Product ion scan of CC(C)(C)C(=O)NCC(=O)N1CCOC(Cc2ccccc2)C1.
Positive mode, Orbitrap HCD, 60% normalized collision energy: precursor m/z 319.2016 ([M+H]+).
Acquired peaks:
[57.0696,100] <C4H9+>; [91.0539,77] <C7H7+>; [74.0597,20] <C3H8NO+>; [117.0697,11] <C9H9+>; [56.0492,9] <C3H6N+>; [178.1227,8] <C11H16NO+>
